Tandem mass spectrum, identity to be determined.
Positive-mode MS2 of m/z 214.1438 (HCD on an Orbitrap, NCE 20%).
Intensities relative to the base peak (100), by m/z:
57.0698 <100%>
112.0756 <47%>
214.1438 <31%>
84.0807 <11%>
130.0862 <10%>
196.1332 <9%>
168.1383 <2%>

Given [M+H]+, one obtains M = 214.1438 - 1.0073 = 213.1365 Da.
No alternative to C11H19NO3 lies within 5 ppm; its error is +0.1 ppm and RDBE is 3.
Fragment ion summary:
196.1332 C11H18NO2+, loss of water (H2O)
130.0862 C6H12NO2+, loss of C5H8O
112.0756 C6H10NO+, loss of C5H10O2
84.0807 C5H10N+, loss of C6H10O3; tetrahydropyridinium (piperidine type)
57.0698 C4H9+, loss of C7H11NO3; butyl cation
Best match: CC(C)(C)C(=O)N1CCCC(C(=O)O)C1 [C11H19NO3]
